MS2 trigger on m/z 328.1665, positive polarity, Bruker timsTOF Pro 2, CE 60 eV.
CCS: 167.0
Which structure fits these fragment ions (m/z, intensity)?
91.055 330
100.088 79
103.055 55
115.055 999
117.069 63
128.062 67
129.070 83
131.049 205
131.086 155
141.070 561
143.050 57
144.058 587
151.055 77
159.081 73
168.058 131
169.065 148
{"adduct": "[M+H]+", "neutral_mass": "327.1583", "formula": "C18H21N3O3", "rdbe": "10", "groups": "amide; benzene ring", "smiles": "Cc1nc(CCN(C)C(=O)C2CC23CCOc2ccccc23)no1"}
